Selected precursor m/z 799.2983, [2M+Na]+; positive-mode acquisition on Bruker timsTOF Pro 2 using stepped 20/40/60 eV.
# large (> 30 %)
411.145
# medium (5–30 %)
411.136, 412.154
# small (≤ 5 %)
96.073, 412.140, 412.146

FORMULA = C22H20N4O3
